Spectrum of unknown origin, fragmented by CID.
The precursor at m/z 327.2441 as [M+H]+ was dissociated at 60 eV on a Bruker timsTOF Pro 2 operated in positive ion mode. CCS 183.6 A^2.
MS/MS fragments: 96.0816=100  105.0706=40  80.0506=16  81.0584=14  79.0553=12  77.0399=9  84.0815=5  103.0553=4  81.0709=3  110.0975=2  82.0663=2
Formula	C21H30N2O
Smiles	Cc1cccc(C2(CNC(=O)C3CC34CCCNC4)CCCC2)c1
